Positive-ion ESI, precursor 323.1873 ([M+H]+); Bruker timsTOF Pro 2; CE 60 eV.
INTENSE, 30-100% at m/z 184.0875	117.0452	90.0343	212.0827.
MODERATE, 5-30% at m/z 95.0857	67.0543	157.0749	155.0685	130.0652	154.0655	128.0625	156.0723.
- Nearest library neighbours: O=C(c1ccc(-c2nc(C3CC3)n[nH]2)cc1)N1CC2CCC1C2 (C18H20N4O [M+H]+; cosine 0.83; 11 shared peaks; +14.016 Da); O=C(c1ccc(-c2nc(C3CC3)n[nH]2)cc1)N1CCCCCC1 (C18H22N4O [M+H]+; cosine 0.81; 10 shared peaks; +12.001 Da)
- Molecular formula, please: C19H22N4O
- Write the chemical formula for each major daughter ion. 212.0827 C12H10N3O+; 184.0875 C11H10N3+; 95.0857 C7H11+; 90.0343 C6H4N+; 67.0543 C5H7+
- What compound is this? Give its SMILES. O=C(c1ccc(-c2nc(C3CC3)n[nH]2)cc1)N1CC2CCCC2C1
